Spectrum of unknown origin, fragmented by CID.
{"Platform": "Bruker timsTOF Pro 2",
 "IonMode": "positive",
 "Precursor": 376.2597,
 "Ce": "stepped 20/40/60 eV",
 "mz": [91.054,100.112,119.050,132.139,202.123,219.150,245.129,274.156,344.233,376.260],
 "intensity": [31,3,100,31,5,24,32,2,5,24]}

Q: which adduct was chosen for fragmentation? [M+H]+
Determine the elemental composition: C21H33N3O3
Substructure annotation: amide; methoxy; urea; benzene ring; piperidine
Putative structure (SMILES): COC(CNC(=O)NC1CCN(C(=O)c2ccc(C)cc2)CC1)C(C)(C)C
So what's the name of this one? 3-(2-methoxy-3,3-dimethylbutyl)-1-[1-(4-methylbenzoyl)piperidin-4-yl]urea
